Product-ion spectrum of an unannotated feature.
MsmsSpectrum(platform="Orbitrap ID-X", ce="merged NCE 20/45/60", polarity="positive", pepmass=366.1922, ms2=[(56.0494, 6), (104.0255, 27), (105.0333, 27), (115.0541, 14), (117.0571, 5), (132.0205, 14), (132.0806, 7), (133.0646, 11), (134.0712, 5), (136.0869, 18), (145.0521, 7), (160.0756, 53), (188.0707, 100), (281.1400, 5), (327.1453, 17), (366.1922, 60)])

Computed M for [M+H]+: 366.1922 - 1.0073 = 365.1849
With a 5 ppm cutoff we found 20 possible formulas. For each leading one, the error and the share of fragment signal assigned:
C20H23N5O2 -0.7 ppm, 95%
C11H25FN9O2P -1.0 ppm, 90%
C19H27NO6 +3.0 ppm, 86%
C17H24FN5O3 -3.8 ppm, 95%
Parsimony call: C20H23N5O2 (-0.7 ppm, RDBE 12) beats C17H24FN5O3, which covers the fragments equally but needs more heteroatom kinds.
Assign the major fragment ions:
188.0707 C11H10NO2+, loss of C9H14N4
160.0756 C10H10NO+, loss of C10H14N4O
136.0869 C7H10N3+, loss of C13H14N2O2
132.0806 C9H10N+, loss of C11H14N4O2
132.0205 C8H4O2+, loss of C12H20N5
105.0333 C7H5O+, loss of C13H19N5O; benzoyl
104.0255 C7H4O+, loss of C13H20N5O
Suggested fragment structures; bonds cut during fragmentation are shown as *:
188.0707 *C(=O)c1ccc(C(=O)NC2CC2)cc1
160.0756 *c1ccc(C(=O)NC2CC2)cc1
132.0205 *C(=O)c1ccc(C(*)=O)cc1
Hence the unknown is C1CCN(c2cccnn2)CCN1C(=O)c1ccc(C(=O)NC2CC2)cc1, corresponding to C20H23N5O2.
Heads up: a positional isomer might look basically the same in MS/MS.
